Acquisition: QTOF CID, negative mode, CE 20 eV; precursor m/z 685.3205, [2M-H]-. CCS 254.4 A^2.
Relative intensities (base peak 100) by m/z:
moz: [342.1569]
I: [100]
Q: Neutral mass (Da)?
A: 343.1644
Q: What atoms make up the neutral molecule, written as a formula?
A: C17H21N5O3
Q: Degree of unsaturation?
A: 10
